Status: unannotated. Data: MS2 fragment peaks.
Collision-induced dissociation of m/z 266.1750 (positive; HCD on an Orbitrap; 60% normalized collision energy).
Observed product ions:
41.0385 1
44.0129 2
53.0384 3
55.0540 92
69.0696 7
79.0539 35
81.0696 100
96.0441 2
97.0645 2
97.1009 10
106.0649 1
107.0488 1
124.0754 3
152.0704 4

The [M+H]+ assignment implies a neutral mass of 266.1750 - 1.0073 = 265.1677 Da.
Entry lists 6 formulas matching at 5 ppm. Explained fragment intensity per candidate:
C15H23NO3 -0.3 ppm, 100%
C13H25F2NS +0.6 ppm, 81%
C8H23N7OS -2.9 ppm, 83%
C10H24ClN5O +3.0 ppm, 44%
C9H24N5O2P +3.6 ppm, 83%
Going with C15H23NO3 here - most fragments fit it, -0.3 ppm off, RDBE 5.
Explained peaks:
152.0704 C8H10NO2+, loss of C7H14O
124.0754 C7H10NO+, loss of C8H14O2
97.1009 C7H13+, loss of C8H11NO3
81.0696 C6H9+, loss of C9H15NO3
79.0539 C6H7+, loss of C9H17NO3
69.0696 C5H9+, loss of C10H15NO3
55.0540 C4H7+, loss of C11H17NO3
53.0384 C4H5+, loss of C11H19NO3
Which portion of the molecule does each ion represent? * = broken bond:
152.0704 *NC(=O)C1CC=CCC1C(*)=O
97.1009 *C1CCC(C)CC1
79.0539 *C1CC=CCC1*
53.0384 *CC=CC*
Note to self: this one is CC1CCC(NC(=O)C2CC=CCC2C(=O)O)CC1, C15H23NO3.
